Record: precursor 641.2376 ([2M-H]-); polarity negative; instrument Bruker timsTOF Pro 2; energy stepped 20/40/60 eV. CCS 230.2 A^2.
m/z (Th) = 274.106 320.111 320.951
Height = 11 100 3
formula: C16H19NO6
smiles: CC(O)(CNC(=O)C1CC1c1ccc2c(c1)OCCO2)C(=O)O
